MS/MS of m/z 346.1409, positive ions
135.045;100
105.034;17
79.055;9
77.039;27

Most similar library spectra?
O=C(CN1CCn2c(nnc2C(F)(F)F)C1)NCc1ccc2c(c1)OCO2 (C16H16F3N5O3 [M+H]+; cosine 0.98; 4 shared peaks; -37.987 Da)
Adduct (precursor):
[M+H]+
Neutral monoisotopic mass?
345.1325
Formulas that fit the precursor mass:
C18H15N7O (-0.5 ppm), C14H26ClF2NO2S (-1.3 ppm), C17H19N3O5 (+3.3 ppm), C15H21F2N3O2S (+4.0 ppm), C11H24ClN3O7 (+9.7 ppm); 61 CHNOPSFCl formulas within 10 ppm
Elemental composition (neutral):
C17H19N3O5
Proposed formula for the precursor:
C17H20N3O5+
Determine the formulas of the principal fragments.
135.045 C8H7O2+, 105.034 C7H5O+, 77.039 C6H5+
Structure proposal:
COC(=O)c1c(C)nn(CC(=O)NCc2ccc3c(c2)OCO3)c1C
Putative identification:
methyl 1-({[(1,3-dioxaindan-5-yl)methyl]carbamoyl}methyl)-3,5-dimethyl-1H-pyrazole-4-carboxylate
Which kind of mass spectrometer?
Bruker timsTOF Pro 2
CE:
60 eV
